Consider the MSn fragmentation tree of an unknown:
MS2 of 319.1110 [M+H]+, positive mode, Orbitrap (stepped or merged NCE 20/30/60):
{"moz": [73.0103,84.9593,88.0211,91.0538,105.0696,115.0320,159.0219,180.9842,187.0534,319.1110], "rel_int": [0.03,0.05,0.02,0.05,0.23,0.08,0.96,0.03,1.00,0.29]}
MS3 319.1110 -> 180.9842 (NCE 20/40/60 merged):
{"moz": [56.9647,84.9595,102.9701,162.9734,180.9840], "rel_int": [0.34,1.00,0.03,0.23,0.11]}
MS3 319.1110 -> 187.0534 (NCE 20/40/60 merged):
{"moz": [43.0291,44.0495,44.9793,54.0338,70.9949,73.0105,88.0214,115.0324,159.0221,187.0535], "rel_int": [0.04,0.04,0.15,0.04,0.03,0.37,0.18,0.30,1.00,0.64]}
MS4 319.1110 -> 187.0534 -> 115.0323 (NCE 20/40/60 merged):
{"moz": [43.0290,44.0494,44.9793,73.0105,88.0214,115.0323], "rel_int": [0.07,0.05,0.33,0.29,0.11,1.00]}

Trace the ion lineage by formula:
C16H19N2O3S+ -(C9H8O)-> C7H11N2O2S+ -(C3H4O2)-> C4H7N2S+
Question: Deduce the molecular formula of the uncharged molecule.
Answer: C16H18N2O3S
Question: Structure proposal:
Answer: CCOC(=O)c1sc(NC(=O)CCc2ccccc2)nc1C
